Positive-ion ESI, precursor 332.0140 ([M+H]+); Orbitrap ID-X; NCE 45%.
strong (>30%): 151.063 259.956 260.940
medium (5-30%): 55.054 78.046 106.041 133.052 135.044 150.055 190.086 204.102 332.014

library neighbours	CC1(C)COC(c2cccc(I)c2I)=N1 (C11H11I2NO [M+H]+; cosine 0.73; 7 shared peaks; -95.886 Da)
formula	C12H14INO2
smiles	COc1cccc(C2=NC(C)(C)CO2)c1I
name	2-(2-iodo-3-methoxyphenyl)-4,4-dimethyl-4,5-dihydro-1,3-oxazole
